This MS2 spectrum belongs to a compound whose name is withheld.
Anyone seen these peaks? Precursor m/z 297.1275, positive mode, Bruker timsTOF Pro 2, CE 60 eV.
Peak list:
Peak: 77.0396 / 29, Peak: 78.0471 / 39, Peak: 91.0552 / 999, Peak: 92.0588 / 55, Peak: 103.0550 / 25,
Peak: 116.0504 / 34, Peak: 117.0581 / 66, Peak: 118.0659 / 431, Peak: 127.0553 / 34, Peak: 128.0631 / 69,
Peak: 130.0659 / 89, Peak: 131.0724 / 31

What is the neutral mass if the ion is [M+H]+? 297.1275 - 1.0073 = 296.1202 Da.
formula_candidates=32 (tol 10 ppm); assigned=C14H20N2O3S; error=+2.6 ppm; rdbe=6
Assigned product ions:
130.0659 C9H8N+, loss of C5H13NO3S
128.0631 C10H8+, loss of C4H13N2O3S
118.0659 C8H8N+, loss of C6H13NO3S
117.0581 C8H7N+, loss of C6H14NO3S
116.0504 C8H6N+, loss of C6H15NO3S
91.0552 C7H7+, loss of C7H14N2O3S; benzyl/tropylium
78.0471 C6H6+, loss of C8H15N2O3S
Fragment-to-structure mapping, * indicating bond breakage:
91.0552 *Cc1cccc(*)c1
78.0471 *c1cccc(*)c1
Confirmed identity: 2-(3-{[(oxolan-3-yl)amino]methyl}phenyl)-1lambda6,2-thiazolidine-1,1-dione, C14H20N2O3S, O=S1(=O)CCCN1c1cccc(CNC2CCOC2)c1
